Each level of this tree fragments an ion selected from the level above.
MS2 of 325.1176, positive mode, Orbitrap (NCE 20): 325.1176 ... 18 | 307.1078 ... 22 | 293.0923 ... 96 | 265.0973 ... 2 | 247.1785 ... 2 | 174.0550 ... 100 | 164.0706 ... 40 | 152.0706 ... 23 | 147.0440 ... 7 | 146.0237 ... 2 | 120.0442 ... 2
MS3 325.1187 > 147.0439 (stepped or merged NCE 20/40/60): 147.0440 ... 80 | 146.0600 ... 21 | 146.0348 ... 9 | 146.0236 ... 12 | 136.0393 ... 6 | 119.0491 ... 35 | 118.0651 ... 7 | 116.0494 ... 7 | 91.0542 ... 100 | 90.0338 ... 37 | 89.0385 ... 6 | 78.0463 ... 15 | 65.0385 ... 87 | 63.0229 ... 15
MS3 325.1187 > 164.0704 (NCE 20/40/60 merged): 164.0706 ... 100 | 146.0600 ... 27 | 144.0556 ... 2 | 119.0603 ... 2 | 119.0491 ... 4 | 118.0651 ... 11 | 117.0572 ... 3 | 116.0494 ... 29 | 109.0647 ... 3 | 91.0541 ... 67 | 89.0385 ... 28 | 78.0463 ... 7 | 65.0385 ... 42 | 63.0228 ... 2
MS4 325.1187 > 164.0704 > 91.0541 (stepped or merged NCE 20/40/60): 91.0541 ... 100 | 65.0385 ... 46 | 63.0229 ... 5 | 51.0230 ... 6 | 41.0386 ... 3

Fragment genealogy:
C18H17N2O4+ -(C9H10N2O2)-> C9H7O2+
C18H17N2O4+ -(C9H7NO2)-> C9H10NO2+ -(C2H3NO2)-> C7H7+
adduct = [M+H]+
formula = C18H16N2O4
smiles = COC(=O)c1cccc(NC(=O)Cc2noc3ccc(C)cc23)c1
name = methyl 3-{[(5-methyl-1,2-benzisoxazol-3-yl)acetyl]amino}benzoate
